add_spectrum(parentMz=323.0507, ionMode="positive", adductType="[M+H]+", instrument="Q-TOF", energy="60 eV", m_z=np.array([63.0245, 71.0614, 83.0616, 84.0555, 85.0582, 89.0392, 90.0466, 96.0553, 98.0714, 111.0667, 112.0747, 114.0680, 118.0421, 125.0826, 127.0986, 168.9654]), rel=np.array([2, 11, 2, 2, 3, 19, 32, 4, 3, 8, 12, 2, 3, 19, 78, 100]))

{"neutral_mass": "322.0429", "fragments": "168.9654 C7H6Br+, 127.0986 C5H11N4+, 125.0826 C5H9N4+, 90.0466 C7H6+, 89.0392 C7H5+", "formula": "C13H15BrN4O", "smiles": "Cc1nnc(N(C)C(=O)Cc2ccc(Br)cc2)n1C"}
